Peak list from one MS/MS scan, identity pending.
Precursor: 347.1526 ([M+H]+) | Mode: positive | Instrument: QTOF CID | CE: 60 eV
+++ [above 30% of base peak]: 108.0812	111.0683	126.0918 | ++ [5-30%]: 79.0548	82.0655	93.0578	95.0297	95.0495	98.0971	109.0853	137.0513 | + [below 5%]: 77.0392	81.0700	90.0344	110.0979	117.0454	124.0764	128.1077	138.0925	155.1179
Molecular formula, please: C17H19FN4O3. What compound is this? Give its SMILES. O=C1NCC2(CCOCC2)C1NCc1nc(-c2ccccc2F)no1.
